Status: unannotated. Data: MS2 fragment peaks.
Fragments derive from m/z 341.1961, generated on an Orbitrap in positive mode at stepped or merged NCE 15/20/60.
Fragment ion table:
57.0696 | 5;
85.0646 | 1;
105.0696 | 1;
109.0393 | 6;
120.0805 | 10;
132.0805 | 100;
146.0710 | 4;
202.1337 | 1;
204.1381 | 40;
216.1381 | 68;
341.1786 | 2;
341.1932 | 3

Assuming [M+H]+, subtracting the adduct gives 341.1961 - 1.0073 = 340.1888 Da for the neutral.
Formula: C19H24N4O2, -3.2 ppm, RDBE 10 (one of 19 candidates at 5 ppm).
Annotated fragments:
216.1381 C14H18NO+, loss of C5H7N3O
204.1381 C13H18NO+, loss of C6H7N3O
132.0805 C9H10N+, loss of C10H15N3O2
120.0805 C8H10N+, loss of C11H15N3O2
109.0393 C5H5N2O+, loss of C14H20N2O
57.0696 C4H9+, loss of C15H16N4O2; butyl cation
Possible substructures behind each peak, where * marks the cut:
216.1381 *Cc1ccc2c(c1)CCN2C(=O)CC(C)C
204.1381 *c1ccc2c(c1)CCN2C(=O)CC(C)C
132.0805 *Cc1ccc2c(c1)CCN2*
120.0805 *c1ccc2c(c1)CCN2*
Answer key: 1-METHYL-N-{[1-(3-METHYLBUTANOYL)-2,3-DIHYDRO-1H-INDOL-5-YL]METHYL}-1H-PYRAZOLE-5-CARBOXAMIDE (C19H24N4O2); SMILES CC(C)CC(=O)N1CCc2cc(CNC(=O)c3ccnn3C)ccc21
